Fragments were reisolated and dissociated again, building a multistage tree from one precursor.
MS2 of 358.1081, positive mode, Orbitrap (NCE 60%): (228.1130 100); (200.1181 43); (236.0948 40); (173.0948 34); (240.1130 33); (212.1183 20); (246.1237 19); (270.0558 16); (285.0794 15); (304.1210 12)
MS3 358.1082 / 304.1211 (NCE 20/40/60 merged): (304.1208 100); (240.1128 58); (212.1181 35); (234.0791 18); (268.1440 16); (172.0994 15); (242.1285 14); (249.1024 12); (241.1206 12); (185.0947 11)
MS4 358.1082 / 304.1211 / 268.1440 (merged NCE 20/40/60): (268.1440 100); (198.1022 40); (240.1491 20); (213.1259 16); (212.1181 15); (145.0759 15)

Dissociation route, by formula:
C16H22Cl2N3O2+, minus ClH3O gives C16H19ClN3O+, minus ClH gives C16H18N3O+
Question: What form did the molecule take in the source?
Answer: [M+H]+
Question: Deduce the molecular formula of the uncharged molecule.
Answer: C16H21Cl2N3O2
Question: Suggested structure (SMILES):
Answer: Cn1c(CCCC(=O)O)nc2cc(N(CCCl)CCCl)ccc21
Question: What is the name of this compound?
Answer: Bendamustine
